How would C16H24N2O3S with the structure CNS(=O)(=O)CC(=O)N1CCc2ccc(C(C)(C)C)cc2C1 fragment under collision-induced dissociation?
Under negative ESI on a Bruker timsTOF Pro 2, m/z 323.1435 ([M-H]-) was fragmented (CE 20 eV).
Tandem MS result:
Low, <5%: 86.026, 92.989 [CH3NO2S-]. Mid, 5-30%: 245.165, 76.969 [CHO2S-], 133.991 [C3H4NO3S-], 93.996 [CH4NO2S-]. High, >30%: 323.144 [C16H23N2O3S-], 108.012 [C2H6NO2S-].
